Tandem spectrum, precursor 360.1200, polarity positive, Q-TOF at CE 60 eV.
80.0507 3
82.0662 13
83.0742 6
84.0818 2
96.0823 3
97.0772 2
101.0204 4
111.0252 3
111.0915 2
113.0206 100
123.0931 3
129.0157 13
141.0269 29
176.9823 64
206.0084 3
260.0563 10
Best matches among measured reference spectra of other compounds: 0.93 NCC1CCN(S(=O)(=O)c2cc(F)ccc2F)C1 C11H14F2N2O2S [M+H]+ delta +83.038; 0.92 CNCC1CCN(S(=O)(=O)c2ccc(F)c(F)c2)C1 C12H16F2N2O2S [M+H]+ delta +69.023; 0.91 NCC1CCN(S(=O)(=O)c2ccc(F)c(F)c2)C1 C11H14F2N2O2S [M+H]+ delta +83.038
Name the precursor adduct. [M+H]+
MolecularFormula: C15H19F2N3O3S
Assign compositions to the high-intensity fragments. 260.0563 C11H12F2NO2S+; 176.9823 C6H3F2O2S+; 113.0206 C6H3F2+; 83.0742 C5H9N+; 82.0662 C5H8N+
How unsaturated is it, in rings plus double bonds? 7
Identified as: 1-[1-(2,5-difluorobenzenesulfonyl)piperidin-3-yl]piperazin-2-one
Which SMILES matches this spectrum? O=C1CNCCN1C1CCCN(S(=O)(=O)c2cc(F)ccc2F)C1
